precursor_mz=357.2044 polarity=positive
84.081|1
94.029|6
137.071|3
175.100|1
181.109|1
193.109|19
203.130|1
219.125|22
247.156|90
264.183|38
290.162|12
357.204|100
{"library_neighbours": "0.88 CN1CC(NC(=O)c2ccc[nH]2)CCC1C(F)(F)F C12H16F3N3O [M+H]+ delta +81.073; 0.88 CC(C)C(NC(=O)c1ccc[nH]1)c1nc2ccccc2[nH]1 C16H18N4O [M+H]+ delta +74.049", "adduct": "[M+H]+", "formula": "C18H24N6O2", "fragments": "290.162 C14H20N5O2+, 264.183 C13H22N5O+, 247.156 C13H19N4O+, 219.125 C11H15N4O+, 193.109 C9H13N4O+", "smiles": "O=C(NC1CCCN(c2cc(N3CCOCC3)ncn2)C1)c1ccc[nH]1", "instrument": "Bruker timsTOF Pro 2", "collision_energy": "stepped 20/40/60 eV"}
